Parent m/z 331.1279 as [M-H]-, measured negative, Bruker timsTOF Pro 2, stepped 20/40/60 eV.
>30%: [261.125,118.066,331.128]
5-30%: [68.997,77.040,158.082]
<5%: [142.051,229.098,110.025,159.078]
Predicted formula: C15H19F3N2O3. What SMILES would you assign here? COC1COCC1NC(=O)NC(C)(c1ccccc1)C(F)(F)F. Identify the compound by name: rac-3-[(3R,4S)-4-methoxyoxolan-3-yl]-1-(1,1,1-trifluoro-2-phenylpropan-2-yl)urea.
